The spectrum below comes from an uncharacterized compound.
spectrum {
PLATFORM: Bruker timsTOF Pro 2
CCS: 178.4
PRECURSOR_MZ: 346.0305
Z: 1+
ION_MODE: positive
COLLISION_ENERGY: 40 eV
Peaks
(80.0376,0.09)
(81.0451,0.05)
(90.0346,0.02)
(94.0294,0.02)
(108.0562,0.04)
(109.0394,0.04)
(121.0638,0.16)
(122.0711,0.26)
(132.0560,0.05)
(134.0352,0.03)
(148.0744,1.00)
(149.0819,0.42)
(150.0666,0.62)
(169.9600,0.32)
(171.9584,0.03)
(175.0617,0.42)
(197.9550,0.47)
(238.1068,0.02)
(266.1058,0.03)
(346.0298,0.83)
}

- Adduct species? [M+H]+
- Exact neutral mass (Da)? 345.0225
- PRECURSOR_FORMULA: C14H13BrN5O+
- Major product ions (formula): 197.9550 C7H5BrNO+; 175.0617 C8H7N4O+; 169.9600 C6H5BrN+; 149.0819 C7H9N4+; 132.0560 C7H6N3+
- Assignment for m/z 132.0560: C7H6N3+
- Seeing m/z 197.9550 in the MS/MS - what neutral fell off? C7H8N4
- Determine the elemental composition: C14H12BrN5O
- Rings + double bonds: 11
- Does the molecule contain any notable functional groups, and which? amide; pyridine; aryl bromide
- Inferred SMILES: Cc1nc2ccc(NC(=O)c3cncc(Br)c3C)cn2n1
